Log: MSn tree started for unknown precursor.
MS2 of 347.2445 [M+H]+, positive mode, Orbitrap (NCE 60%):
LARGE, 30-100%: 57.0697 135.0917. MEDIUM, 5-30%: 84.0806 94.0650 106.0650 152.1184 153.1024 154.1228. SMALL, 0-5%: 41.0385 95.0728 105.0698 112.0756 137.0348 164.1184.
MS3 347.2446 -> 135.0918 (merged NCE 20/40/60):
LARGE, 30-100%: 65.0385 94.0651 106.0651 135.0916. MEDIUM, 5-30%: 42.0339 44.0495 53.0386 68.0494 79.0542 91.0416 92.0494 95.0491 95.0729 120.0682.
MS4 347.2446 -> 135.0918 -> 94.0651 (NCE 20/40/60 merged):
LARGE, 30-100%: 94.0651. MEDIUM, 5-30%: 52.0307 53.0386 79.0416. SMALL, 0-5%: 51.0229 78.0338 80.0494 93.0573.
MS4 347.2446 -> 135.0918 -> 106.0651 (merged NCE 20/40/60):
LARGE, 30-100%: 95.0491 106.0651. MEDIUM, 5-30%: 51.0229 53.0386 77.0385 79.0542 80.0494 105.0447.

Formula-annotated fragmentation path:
C19H31N4O2+ -(C11H20N2O2)-> C8H11N2+ -(C2H3N)-> C6H8N+
C19H31N4O2+ -(C11H20N2O2)-> C8H11N2+ -(CH3N)-> C7H8N+
1. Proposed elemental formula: C19H30N4O2
2. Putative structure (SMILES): CN(C)c1cccc(CNC(=O)C2CCCN(C(=O)C(C)(C)C)C2)n1
